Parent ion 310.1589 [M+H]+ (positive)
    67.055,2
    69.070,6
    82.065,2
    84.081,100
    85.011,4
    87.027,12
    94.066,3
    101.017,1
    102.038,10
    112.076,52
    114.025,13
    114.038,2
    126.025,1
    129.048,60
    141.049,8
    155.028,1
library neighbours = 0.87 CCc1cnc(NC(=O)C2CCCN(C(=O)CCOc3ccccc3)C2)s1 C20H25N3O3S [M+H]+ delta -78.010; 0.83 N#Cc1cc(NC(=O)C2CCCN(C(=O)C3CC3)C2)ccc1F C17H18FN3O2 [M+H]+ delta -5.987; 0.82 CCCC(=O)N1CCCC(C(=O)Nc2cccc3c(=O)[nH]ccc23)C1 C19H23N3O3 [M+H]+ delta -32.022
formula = C15H23N3O2S
smiles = CCCC(=O)N1CCCC(C(=O)Nc2ncc(CC)s2)C1
instrument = Bruker timsTOF Pro 2
collision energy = 60 eV
ccs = 171.4
